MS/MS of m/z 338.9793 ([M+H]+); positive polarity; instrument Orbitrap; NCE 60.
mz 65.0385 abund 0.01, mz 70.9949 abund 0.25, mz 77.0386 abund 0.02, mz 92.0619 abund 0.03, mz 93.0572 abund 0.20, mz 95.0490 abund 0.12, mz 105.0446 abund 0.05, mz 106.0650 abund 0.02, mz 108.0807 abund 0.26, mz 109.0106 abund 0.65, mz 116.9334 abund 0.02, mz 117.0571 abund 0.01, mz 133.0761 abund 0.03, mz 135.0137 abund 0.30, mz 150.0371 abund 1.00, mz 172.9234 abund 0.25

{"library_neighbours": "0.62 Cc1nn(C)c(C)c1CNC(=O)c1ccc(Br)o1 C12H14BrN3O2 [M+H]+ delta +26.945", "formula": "C13H11BrN2O2S", "fragments": "172.9234 C5H2BrO2+; 150.0371 C8H8NS+; 135.0137 C7H5NS+; 108.0807 C7H10N+; 93.0572 C6H7N+", "rdbe": "9", "groups": "amide; aniline nitrogen; benzene ring; furan; aryl bromide", "smiles": "CN(C(=S)NC(=O)c1ccc(Br)o1)c1ccccc1"}
